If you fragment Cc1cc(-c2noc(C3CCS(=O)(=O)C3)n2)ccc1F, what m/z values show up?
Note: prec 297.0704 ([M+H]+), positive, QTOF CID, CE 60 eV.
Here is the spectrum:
Intense [>30%] at m/z 83.0301; 109.0455 [C7H6F+].
Moderate [5-30%] at m/z 73.0113 [C3H5S+]; 85.0115; 89.0388 [C7H5+]; 124.0558; 151.0673 [C8H8FN2+].
Ion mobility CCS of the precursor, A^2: 166.8
